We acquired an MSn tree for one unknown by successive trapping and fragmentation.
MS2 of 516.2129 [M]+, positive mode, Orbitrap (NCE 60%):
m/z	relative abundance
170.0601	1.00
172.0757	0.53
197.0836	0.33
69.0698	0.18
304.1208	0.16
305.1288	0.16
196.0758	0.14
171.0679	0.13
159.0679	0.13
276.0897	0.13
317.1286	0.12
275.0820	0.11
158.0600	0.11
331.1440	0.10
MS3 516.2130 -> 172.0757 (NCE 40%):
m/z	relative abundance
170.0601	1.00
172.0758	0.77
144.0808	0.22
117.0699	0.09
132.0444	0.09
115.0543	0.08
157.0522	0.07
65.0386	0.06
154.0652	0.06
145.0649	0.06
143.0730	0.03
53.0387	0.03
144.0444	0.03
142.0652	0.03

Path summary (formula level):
C29H30N3O6+ -(C18H20N2O5)-> C11H10NO+
Which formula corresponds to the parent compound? C29H30N3O6+
What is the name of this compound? CY2-SE
Top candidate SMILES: CCN1C(=CC=Cc2oc3ccccc3[n+]2CCCCCC(=O)ON2C(=O)CCC2=O)Oc2ccccc21
